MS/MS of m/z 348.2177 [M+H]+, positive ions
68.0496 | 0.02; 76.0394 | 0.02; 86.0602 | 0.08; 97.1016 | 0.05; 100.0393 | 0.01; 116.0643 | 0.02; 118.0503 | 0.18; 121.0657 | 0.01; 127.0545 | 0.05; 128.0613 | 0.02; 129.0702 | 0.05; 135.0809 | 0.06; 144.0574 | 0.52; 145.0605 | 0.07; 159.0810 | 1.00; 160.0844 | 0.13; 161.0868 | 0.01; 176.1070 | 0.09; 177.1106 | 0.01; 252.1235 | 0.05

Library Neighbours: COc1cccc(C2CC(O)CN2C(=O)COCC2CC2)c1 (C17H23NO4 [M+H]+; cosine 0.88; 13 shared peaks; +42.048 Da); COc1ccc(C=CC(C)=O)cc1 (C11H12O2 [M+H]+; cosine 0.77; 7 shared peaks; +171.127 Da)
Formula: C20H29NO4
Smiles: COc1cccc(C2CC(O)CN2C(=O)COC2CCC(C)CC2)c1
Name: 1-[4-hydroxy-2-(3-methoxyphenyl)pyrrolidin-1-yl]-2-[(4-methylcyclohexyl)oxy]ethan-1-one
Instrument: Bruker timsTOF Pro 2
Collision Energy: 40 eV
Ccs: 187.6
